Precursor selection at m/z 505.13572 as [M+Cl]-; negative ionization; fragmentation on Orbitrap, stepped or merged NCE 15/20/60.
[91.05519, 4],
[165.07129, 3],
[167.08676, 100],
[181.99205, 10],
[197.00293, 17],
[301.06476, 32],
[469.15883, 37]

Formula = C28H26N2O3S
Precursor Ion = C28H26ClN2O3S-
Fragments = 469.15883 C28H25N2O3S-, 301.06476 C15H13N2O3S-, 197.00293 C7H5N2O3S-, 181.99205 C7H4NO3S-, 167.08676 C13H11-
Rdbe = 17
Smiles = O=C(Nc1ccc(S(=O)(=O)NCCc2ccccc2)cc1)C(c1ccccc1)c1ccccc1
